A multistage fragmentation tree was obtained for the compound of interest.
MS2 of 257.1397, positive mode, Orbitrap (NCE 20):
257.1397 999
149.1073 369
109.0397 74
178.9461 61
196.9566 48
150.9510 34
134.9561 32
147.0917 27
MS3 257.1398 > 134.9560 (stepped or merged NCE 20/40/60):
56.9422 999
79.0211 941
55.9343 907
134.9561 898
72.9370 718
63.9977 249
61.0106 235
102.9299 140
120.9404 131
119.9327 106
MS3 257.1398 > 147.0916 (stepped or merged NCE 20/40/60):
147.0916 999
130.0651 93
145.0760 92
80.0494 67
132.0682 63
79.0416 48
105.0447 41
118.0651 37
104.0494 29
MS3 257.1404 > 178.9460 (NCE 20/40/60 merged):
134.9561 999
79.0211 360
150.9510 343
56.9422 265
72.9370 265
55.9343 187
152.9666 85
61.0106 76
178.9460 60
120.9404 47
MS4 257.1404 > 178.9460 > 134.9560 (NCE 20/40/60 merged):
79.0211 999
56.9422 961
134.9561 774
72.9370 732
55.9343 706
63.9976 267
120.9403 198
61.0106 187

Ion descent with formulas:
C14H17N4O+ -(C5H6N2O)-> C9H11N2+
{"adduct": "[M+H]+", "formula": "C14H16N4O", "smiles": "Cc1[nH]ncc1C(=O)N1CCCC1c1cccnc1"}
